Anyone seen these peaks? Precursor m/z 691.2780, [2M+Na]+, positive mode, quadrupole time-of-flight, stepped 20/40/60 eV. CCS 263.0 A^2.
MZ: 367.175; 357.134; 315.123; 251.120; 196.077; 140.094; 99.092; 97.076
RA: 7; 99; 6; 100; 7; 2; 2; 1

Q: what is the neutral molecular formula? C16H19FN4O3. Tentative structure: Cc1nc(CN2CCN(C(=O)COc3ccccc3F)CC2)no1.
